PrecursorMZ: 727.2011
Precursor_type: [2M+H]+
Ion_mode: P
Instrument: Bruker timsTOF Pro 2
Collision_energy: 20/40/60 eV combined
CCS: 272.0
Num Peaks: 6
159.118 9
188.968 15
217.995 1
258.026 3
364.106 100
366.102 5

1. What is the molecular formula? C18H21NO3S2
2. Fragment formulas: 188.968 C6H5O3S2+; 159.118 C12H15+
3. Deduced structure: Cc1ccc(C2CCN(C(=O)c3ccc(S(C)(=O)=O)s3)C2)c(C)c1
